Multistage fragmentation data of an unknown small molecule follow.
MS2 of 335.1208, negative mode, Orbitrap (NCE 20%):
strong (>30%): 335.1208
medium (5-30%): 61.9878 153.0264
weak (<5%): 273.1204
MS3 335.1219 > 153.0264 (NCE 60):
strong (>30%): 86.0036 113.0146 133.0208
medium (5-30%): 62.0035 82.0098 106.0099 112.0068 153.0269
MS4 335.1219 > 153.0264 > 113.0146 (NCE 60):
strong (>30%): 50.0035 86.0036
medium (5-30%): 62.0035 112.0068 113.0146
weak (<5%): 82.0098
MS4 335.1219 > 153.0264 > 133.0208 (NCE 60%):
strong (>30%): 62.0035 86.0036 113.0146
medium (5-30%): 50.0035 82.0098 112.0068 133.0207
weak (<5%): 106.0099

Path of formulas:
C17H17F2N2O3- -(C10H14O3)-> C7H3F2N2- -(F2H2)-> C7HN2-
C17H17F2N2O3- -(C10H14O3)-> C7H3F2N2- -(FH)-> C7H2FN2-
{"adduct": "[M-H]-", "formula": "C17H18F2N2O3", "smiles": "N#Cc1cc(F)c(N2CCC(C3CCC(C(=O)O)O3)CC2)c(F)c1"}
